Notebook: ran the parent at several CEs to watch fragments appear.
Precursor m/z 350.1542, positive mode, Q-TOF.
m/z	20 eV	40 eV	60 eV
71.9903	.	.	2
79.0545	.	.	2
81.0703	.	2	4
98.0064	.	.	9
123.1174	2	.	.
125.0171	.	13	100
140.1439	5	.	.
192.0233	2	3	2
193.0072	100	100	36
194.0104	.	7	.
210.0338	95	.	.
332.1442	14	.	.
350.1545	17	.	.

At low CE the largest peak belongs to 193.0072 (C8H5N2O2S+); by high CE, 125.0171 (C5H5N2S+) is largest.
1. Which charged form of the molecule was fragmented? [M+H]+
2. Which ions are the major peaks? 332.1442 C17H22N3O2S+; 193.0072 C8H5N2O2S+; 125.0171 C5H5N2S+
3. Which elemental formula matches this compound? C17H23N3O3S
4. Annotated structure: Cc1cn2c(=O)c(C(=O)NC(C)(CO)C3CCCCC3)cnc2s1
